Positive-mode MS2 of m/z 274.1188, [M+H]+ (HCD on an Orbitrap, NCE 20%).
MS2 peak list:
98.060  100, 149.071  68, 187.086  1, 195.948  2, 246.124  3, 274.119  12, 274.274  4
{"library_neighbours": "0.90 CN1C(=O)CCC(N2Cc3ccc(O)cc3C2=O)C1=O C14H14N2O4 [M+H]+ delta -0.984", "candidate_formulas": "C14H15N3O3 (+0.7 ppm), C7H21ClN5O2P (-2.3 ppm), C9H18F3N3OS (-2.7 ppm), C11H19ClF3NO (+2.9 ppm), C9H16ClN7O (+3.8 ppm); 11 CHNOPSFCl formulas within 5 ppm", "formula": "C14H15N3O3", "fragments": "246.124 C13H16N3O2+, 149.071 C8H9N2O+, 98.060 C5H8NO+", "groups": "lactam, imide, aniline nitrogen, benzene ring", "smiles": "CN1C(=O)CCC(N2Cc3c(N)cccc3C2=O)C1=O"}
